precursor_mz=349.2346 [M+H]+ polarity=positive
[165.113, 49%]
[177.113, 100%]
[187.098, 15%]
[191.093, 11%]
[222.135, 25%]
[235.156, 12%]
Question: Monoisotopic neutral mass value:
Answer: 348.2274
Question: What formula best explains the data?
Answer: C17H28N6O2
Question: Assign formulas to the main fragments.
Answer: 222.135 C10H16N5O+, 177.113 C9H13N4+, 165.113 C8H13N4+
Question: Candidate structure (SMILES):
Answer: CCCC(=O)NCC(=O)Nc1c(C)nc(N2CCN(C)CC2)nc1C
Question: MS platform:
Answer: Orbitrap ID-X
Question: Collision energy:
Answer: NCE 60%
